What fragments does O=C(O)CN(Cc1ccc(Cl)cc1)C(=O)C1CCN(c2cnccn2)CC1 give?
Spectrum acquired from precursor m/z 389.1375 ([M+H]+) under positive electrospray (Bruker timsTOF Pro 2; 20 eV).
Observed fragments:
high (>30%) | 190.098 [C10H12N3O+], 389.138 [C19H22ClN4O3+]
mid (5-30%) | 125.016 [C7H6Cl+], 162.103 [C9H12N3+]
low (<5%) | 108.056 [C5H6N3+], 263.115 [C12H15N4O3+]
Collision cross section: 191.0
